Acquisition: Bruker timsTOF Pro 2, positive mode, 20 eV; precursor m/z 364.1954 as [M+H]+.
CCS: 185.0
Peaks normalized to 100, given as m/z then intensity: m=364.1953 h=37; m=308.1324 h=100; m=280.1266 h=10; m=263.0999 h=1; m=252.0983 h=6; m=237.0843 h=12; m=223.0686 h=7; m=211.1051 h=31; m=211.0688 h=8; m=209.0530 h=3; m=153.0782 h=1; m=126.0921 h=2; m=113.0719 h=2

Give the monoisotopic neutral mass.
363.1871
Parent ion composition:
C18H24F2N5O+
Peak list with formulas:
308.1324 C14H16F2N5O+; 237.0843 C12H11F2N2O+; 223.0686 C11H9F2N2O+; 211.1051 C11H13F2N2+; 211.0688 C10H9F2N2O+
What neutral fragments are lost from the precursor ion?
C4H8 (butene) to 308.1324
Deduce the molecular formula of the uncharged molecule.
C18H23F2N5O
Give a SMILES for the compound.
CC(C)(C)n1cc(C(=O)N2CCCN(c3ccc(F)c(F)c3)CC2)nn1
